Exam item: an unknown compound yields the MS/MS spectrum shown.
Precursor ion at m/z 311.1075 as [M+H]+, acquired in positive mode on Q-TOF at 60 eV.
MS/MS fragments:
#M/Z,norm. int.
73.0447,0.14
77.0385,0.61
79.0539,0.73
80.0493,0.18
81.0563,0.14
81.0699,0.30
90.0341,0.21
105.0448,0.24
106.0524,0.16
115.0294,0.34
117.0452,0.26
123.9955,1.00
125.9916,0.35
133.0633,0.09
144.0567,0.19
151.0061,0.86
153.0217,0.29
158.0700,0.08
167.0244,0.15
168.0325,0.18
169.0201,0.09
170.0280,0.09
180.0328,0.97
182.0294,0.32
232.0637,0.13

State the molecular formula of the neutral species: C14H16ClFN4O
Connectivity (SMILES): Cc1nc(N2CCC(C(F)C(N)=O)CC2)c(Cl)cc1C#N
